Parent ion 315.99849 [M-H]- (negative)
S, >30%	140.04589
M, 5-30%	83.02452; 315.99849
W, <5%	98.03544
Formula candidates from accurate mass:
C11H12ClN3O2S2 (-0.6 ppm), C11H3F4N3O4 (-0.6 ppm), C7H10F2N3O5PS (+3.4 ppm), C14H5F2N3O2S (-4.1 ppm), C19H5ClFNO (+4.4 ppm); 42 CHNOPSFCl formulas within 5 ppm
State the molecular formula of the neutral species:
C11H12ClN3O2S2
Assign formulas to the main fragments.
140.04589 C5H6N3O2-; 83.02452 C3H3N2O-
In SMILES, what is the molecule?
CC(=O)NC1=NN(C(C)=O)C(C)(c2ccc(Cl)s2)S1
Instrument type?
Orbitrap ID-X
Energy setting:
NCE 20
